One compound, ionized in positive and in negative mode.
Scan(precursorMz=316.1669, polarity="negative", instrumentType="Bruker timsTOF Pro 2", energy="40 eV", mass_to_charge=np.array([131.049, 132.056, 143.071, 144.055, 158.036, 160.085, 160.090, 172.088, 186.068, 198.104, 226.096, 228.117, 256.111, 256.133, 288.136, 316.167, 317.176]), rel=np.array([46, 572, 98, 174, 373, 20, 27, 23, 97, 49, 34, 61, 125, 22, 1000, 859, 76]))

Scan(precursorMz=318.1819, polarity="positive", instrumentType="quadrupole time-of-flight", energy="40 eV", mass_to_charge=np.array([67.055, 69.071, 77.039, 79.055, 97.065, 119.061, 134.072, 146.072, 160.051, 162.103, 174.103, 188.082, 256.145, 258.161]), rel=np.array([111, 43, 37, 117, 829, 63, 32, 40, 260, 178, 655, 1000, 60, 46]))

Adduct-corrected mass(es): 317.1742 from 316.1669 as [M-H]-; 317.1746 from 318.1819 as [M+H]+.
- Which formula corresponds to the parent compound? C17H23N3O3
- For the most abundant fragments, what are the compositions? from the [M+H]+ precursor, 188.082 C10H10N3O+; 174.103 C10H12N3+; 162.103 C9H12N3+; 160.051 C8H6N3O+; 97.065 C6H9O+
- Structure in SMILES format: CCn1c(NC(=O)C2(COC)CCOCC2)nc2ccccc21
- Known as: N-(1-ethyl-1H-1,3-benzodiazol-2-yl)-4-(methoxymethyl)oxane-4-carboxamide
